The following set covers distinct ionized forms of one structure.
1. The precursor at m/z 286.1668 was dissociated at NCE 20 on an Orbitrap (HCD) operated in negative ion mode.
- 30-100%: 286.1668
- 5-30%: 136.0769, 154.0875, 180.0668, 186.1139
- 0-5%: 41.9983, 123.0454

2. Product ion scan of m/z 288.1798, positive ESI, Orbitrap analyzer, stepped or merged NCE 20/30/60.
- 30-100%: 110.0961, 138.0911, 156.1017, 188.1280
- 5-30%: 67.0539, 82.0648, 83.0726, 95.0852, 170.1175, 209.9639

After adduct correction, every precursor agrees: 287.1741 from 286.1668 as [M-H]-, 287.1725 from 288.1798 as [M+H]+.
Question: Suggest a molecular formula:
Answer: C14H25NO5
Question: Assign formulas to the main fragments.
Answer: from the [M+H]+ precursor, 188.1280 C9H18NO3+, 156.1017 C8H14NO2+, 138.0911 C8H12NO+, 110.0961 C7H12N+, 95.0852 C7H11+
Question: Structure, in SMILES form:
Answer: COC(C(C)C(=O)O)C1CCCN1C(=O)OC(C)(C)C
